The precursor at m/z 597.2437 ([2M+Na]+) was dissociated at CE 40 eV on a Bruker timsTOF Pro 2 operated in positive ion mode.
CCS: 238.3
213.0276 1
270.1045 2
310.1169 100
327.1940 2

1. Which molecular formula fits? C15H17N3O3
2. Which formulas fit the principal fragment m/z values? 310.1169 C15H17N3NaO3+
3. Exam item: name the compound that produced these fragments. N-cyclobutyl-N-(2-hydroxyethyl)-4-oxo-4H-pyrido[1,2-a]pyrimidine-3-carboxamide
4. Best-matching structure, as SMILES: O=C(c1cnc2ccccn2c1=O)N(CCO)C1CCC1
